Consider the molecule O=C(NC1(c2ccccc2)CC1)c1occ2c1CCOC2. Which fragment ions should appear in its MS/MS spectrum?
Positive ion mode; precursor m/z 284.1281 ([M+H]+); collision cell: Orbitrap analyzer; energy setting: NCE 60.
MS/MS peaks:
peak_list = {151.0390: (26, "C8H7O3+"), 121.0283: (100, "C7H5O2+"), 93.0333: (26, "C6H5O+"), 65.0383: (57, "C5H5+")}
